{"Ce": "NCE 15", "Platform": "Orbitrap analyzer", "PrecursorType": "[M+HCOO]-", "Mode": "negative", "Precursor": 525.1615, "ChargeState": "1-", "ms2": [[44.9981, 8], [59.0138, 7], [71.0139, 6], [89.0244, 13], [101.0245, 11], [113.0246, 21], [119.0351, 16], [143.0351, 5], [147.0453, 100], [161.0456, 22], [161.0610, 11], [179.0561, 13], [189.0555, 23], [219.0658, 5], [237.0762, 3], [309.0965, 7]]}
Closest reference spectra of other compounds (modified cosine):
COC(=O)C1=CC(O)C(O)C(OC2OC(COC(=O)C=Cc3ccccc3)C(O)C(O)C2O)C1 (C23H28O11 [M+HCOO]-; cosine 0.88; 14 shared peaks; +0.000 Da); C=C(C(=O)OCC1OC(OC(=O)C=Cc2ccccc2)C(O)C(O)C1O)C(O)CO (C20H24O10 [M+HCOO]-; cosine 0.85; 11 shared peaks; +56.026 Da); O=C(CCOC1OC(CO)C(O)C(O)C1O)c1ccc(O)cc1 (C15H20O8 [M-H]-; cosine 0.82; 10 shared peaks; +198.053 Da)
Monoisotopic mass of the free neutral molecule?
480.1632
Formula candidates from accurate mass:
C23H28O11 (+0.3 ppm), C13H25F5N10S2 (+1.6 ppm), C19H36Cl2F2N2OS2 (+3.9 ppm); 174 CHNOPSFCl formulas within 5 ppm
Write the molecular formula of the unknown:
C23H28O11
Fragment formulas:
189.0555 C11H9O3-, 161.0456 C6H9O5-, 147.0453 C9H7O2-, 119.0351 C4H7O4-, 113.0246 C5H5O3-
Are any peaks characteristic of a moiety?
113.0246 = hexuronic-acid or hexose ring fragment; 59.0138 = acetate or sugar cross-ring ion
Based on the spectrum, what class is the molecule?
Fatty Acyls / Fatty acyl glycosides
Structure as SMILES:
COC(=O)C1=CC(O)C(O)C(OC2OC(CO)C(O)C(O)C2OC(=O)C=Cc2ccccc2)C1
